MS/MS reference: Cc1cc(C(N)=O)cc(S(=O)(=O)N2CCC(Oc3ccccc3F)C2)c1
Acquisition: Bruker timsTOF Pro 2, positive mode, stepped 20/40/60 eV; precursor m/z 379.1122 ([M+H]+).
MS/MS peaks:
**Strong (30-100%)** 79.054 [C6H7+] 106.066 134.061 267.080 [C12H15N2O3S+]
**Medium (5-30%)** 77.039 [C6H5+] 89.039 [C7H5+] 117.034 198.023 269.078 379.113 [C18H20FN2O4S+]
**Weak (0-5%)** 68.050 [C4H6N+] 70.065 [C4H8N+] 107.049 [C7H7O+]
CCS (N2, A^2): 182.3
